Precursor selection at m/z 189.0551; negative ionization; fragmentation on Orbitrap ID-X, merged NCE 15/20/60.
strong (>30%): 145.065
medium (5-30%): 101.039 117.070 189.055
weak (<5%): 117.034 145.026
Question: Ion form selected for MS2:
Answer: [M-H]-
Question: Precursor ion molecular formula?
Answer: C11H9O3-
Question: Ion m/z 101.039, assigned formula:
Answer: C8H5-
Question: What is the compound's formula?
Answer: C11H10O3
Question: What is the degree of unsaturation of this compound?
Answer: 7
Question: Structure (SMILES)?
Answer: OC(=O)c1oc2ccccc2c1CC
